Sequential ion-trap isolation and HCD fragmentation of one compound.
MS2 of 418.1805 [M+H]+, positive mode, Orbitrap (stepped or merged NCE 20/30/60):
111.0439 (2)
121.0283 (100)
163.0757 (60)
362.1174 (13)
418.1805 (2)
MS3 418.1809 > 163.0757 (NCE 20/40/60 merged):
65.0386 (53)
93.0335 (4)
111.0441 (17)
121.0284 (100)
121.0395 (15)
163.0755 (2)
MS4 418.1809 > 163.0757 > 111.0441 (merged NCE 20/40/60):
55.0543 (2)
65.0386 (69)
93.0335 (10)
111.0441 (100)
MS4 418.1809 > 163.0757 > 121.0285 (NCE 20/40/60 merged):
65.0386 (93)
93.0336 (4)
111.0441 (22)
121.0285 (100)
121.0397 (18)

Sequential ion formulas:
C21H28N3O4S+ -(C11H17N3O2S)-> C10H11O2+ -(C4H4)-> C6H7O2+
C21H28N3O4S+ -(C11H17N3O2S)-> C10H11O2+ -(C3H6)-> C7H5O2+
1. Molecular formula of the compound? C21H27N3O4S
2. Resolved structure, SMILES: CC(C)Oc1ccc(C(=O)Nc2nc3c(s2)CN(C(=O)OC(C)(C)C)CC3)cc1
3. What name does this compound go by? autogramin-2
